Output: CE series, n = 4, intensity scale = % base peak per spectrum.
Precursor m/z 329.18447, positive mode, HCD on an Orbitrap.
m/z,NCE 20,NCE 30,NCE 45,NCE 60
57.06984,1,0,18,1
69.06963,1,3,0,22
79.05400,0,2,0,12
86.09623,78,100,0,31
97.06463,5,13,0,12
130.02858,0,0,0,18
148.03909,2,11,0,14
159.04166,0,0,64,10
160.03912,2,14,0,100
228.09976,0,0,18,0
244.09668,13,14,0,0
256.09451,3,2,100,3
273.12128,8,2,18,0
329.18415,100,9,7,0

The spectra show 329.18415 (C19H25N2O3+) as the strongest signal at low energy, with 160.03912 (C9H6NO2+) taking its place at high energy.
1. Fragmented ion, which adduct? [M+H]+
2. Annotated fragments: 273.12128 C15H17N2O3+, 256.09451 C15H14NO3+, 244.09668 C14H14NO3+, 228.09976 C14H14NO2+, 160.03912 C9H6NO2+, 148.03909 C8H6NO2+, 130.02858 C8H4NO+, 97.06463 C6H9O+
3. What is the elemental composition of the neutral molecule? C19H24N2O3
4. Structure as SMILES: O=C(CCCCCN1C(=O)c2ccccc2C1=O)NC1CCCC1
